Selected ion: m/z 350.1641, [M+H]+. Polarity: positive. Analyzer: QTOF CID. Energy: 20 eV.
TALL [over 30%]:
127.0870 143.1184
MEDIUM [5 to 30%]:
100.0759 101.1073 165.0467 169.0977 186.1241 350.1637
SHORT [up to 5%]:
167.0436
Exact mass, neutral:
349.1557
Precursor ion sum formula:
C18H25ClN3O2+
Product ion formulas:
186.1241 C8H16N3O2+, 169.0977 C8H13N2O2+, 143.1184 C7H15N2O+, 127.0870 C6H11N2O+, 100.0759 C5H10NO+
Label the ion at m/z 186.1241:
C8H16N3O2+
What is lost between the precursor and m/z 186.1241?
C10H9Cl
Molecular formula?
C18H24ClN3O2
double_bond_equivalents:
8
Q: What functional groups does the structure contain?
amide; urea; benzene ring; aryl chloride
Write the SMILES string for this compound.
CC(=O)N1CCCN(C(=O)NCC2(c3ccc(Cl)cc3)CC2)CC1
Which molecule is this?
4-acetyl-N-{[1-(4-chlorophenyl)cyclopropyl]methyl}-1,4-diazepane-1-carboxamide
